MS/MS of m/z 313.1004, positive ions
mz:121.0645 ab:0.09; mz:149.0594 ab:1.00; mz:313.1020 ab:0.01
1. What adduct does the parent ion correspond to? [M+H]+
2. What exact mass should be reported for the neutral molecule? 312.0932
3. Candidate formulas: C17H16N2O2S (-0.4 ppm), C25H12 (-2.5 ppm), C10H16N8S2 (-2.6 ppm), C13H19ClF2O4 (-2.8 ppm); 28 CHNOPSFCl formulas within 5 ppm
4. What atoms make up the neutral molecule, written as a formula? C17H16N2O2S
5. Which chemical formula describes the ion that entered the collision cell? C17H17N2O2S+
6. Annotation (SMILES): COC(=O)c1ccc(CSc2nc(C)cc(C)c2C#N)cc1
7. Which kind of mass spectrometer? Orbitrap ID-X
8. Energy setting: NCE 30
